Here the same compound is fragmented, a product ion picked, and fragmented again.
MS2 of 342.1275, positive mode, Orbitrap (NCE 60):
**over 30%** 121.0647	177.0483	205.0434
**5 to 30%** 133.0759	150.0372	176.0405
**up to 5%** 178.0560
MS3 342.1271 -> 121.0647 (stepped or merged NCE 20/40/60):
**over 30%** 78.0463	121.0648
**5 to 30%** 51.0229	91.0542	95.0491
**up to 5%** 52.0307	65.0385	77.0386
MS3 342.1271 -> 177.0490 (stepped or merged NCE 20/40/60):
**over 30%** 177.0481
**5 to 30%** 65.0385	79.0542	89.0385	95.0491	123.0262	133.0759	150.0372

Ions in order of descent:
C18H20N3O2S+ -(C10H11N3OS)-> C8H9O+
C18H20N3O2S+ -(C9H11NO2)-> C9H9N2S+
ADDUCT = [M+H]+
FORMULA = C18H19N3O2S
SMILES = COc1ccc(CNC(=O)c2sc3nc(C)cc(C)c3c2N)cc1
